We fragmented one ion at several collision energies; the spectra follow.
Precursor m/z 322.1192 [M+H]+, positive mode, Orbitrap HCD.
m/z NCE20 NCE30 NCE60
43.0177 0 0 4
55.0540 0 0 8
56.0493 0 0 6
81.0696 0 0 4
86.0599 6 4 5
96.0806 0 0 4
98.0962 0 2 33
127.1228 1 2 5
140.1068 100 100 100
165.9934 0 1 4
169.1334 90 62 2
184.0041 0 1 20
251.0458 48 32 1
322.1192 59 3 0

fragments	251.0458 C9H10F3N2OS+, 169.1334 C9H17N2O+, 140.1068 C8H14NO+, 98.0962 C6H12N+
formula	C13H18F3N3OS
smiles	CC(=O)N1CCN(Cc2ncc(C(F)(F)F)s2)C(C)(C)C1
